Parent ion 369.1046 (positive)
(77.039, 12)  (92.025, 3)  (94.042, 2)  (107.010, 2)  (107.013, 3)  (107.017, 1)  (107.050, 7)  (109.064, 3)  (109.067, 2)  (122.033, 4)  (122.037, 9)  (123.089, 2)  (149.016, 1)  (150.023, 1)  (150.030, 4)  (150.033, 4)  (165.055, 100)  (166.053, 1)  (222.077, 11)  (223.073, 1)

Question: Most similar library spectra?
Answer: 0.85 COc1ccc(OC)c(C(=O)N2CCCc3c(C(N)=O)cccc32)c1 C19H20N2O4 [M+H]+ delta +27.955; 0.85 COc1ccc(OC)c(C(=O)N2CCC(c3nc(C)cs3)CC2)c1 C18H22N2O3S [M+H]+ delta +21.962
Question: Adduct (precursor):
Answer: [M+H]+
Question: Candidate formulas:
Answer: C17H15F3N2O4 (-2.9 ppm), C8H23ClFN6O3PS (+2.9 ppm), C12H22Cl2N6OS (+5.5 ppm), C10H24Cl2FN4O3P (+7.1 ppm); 140 CHNOPSFCl formulas within 10 ppm
Question: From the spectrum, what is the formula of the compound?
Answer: C17H15F3N2O4
Question: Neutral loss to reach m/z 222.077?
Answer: C6H4F3N
Question: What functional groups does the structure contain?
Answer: amide, methoxy, benzene ring, aryl fluoride
Question: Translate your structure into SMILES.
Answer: COc1ccc(OC)c(C(=O)NCC(=O)Nc2ccc(F)c(F)c2F)c1
Question: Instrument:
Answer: Bruker timsTOF Pro 2
Question: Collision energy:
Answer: stepped 20/40/60 eV
Question: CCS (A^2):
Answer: 184.2
